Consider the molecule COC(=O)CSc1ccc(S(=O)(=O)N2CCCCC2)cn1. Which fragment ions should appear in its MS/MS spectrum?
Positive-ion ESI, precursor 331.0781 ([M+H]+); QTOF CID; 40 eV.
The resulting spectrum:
78.034 19
80.049 10
84.081 25
97.011 10
123.014 10
124.022 100
139.009 15
140.017 46
168.012 63
187.984 69
215.979 17
271.058 17
